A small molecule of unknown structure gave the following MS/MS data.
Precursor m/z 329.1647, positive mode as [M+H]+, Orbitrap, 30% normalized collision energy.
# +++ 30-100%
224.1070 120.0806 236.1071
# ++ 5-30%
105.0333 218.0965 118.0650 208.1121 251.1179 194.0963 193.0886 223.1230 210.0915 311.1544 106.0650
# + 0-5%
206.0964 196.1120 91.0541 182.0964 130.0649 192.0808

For [M+H]+ the neutral molecule weighs 329.1647 - 1.0073 = 328.1574.
Got 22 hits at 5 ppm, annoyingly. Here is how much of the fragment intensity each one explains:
C22H20N2O -0.4 ppm, 100%
C12H18F2N8O +0.8 ppm, 100%
C14H22ClFN6 -1.3 ppm, 80%
C19H21FN2O2 -3.9 ppm, 92%
C10H23F2N6O2P -4.2 ppm, 64%
Tie-break: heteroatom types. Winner C22H20N2O (-0.4 ppm, RDBE 14); runner-up C12H18F2N8O needs more element kinds.
Main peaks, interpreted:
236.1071 C16H14NO+, loss of C6H7N
224.1070 C15H14NO+, loss of C7H7N
218.0965 C16H12N+, loss of C6H9NO
208.1121 C15H14N+, loss of C7H7NO
120.0806 C8H10N+, loss of C14H11NO
118.0650 C8H8N+, loss of C14H13NO
105.0333 C7H5O+, loss of C15H16N2; benzoyl
Substructure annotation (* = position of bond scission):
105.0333 *C(=O)c1ccccc1
Pretty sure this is O=C(c1ccccc1)C1N(c2ccccc2)CCN1c1ccccc1 - formula checks out as C22H20N2O.
